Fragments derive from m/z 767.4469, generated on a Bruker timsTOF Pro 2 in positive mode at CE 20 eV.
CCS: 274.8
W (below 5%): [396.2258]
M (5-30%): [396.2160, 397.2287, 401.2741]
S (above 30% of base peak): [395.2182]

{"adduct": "[2M+Na]+", "neutral_mass": "372.2274", "formula": "C19H28N6O2", "rdbe": "9"}
